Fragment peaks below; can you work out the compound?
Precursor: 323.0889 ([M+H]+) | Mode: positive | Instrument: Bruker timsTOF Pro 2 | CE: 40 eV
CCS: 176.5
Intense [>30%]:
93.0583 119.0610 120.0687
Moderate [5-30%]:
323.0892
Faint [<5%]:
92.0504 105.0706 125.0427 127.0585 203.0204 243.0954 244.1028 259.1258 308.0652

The [M+H]+ assignment implies a neutral mass of 323.0889 - 1.0073 = 322.0816 Da.
How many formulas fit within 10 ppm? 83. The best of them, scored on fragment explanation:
C7H11F5N6O3 +1.1 ppm, 100%
C12H19FN2O3S2 -1.5 ppm, 100%
C15H18N2O2S2 +2.0 ppm, 100%
C10H11ClN10O +3.2 ppm, 100%
On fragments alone C15H18N2O2S2 and C7H11F5N6O3 are a draw. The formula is C15H18N2O2S2 (+2.0 ppm, RDBE 8).
Diagnostic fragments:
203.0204 C8H11O2S2+, loss of C7H8N2
127.0585 C7H11S+, loss of C8H8N2O2S
120.0687 C7H8N2+, loss of C8H11O2S2
119.0610 C7H7N2+, loss of C8H12O2S2
93.0583 C6H7N+, loss of C9H12NO2S2
Explained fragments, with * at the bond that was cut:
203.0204 *S(=O)(=O)c1ccc(C(C)(C)C)s1
120.0687 *N1CCc2cnccc21
119.0610 *N1CCc2cnccc21
93.0583 *Cc1cnccc1*
Taken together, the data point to CC(C)(C)c1ccc(S(=O)(=O)N2CCc3cnccc32)s1 (C15H18N2O2S2).
